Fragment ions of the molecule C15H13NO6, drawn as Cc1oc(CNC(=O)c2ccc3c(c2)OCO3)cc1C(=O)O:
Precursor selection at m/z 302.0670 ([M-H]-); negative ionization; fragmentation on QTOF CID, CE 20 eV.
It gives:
-----
93.034 = 5 C6H5O-
200.037 = 12
201.040 = 8
202.051 = 11
228.028 = 17 C12H6NO4-
229.039 = 100 C12H7NO4-
258.077 = 48 C14H12NO4-
302.065 = 31 C15H12NO6-
-----
CCS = 181.3
